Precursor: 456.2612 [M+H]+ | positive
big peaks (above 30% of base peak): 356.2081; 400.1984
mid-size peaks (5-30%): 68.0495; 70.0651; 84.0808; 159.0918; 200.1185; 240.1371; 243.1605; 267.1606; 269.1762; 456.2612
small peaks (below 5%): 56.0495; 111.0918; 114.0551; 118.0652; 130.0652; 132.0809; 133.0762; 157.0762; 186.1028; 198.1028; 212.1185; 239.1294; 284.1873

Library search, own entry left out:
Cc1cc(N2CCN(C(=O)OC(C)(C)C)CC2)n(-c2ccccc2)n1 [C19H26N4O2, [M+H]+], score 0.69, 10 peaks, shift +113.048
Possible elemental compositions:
C18H39Cl2N7O2 (-0.7 ppm), C24H33N5O4 (+1.5 ppm), C23H38ClN3O4 (-2.5 ppm), C21H37ClF3N3O2 (+2.8 ppm); 45 CHNOPSFCl formulas within 5 ppm
Composition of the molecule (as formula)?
C24H33N5O4
Can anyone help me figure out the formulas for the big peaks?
400.1984 C20H26N5O4+; 356.2081 C19H26N5O2+; 243.1605 C14H19N4+
Structure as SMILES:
Cc1cc(N2CCN(C3CC(C(=O)O)N(C(=O)OC(C)(C)C)C3)CC2)n(-c2ccccc2)n1
Instrument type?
Orbitrap ID-X, MSn scans merged into one pseudo-MS2
Energy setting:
stepped or merged NCE 20/30/40/60
